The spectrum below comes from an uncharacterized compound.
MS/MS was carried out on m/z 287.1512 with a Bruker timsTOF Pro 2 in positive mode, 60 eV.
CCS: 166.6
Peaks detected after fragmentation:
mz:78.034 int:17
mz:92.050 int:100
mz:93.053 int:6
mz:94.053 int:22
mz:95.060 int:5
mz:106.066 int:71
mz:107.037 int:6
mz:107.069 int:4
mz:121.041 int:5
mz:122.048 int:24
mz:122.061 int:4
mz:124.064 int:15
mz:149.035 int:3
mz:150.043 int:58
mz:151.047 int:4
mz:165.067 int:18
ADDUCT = [M+H]+
NEUTRAL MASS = 286.1430
PRECURSOR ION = C15H19N4O2+
FORMULA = C15H18N4O2
RDBE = 9
GROUPS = methoxy, urea, pyridine
SMILES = COc1ccc(C)nc1NC(=O)NC(C)c1ccccn1
NAME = 3-(3-methoxy-6-methylpyridin-2-yl)-1-[1-(pyridin-2-yl)ethyl]urea
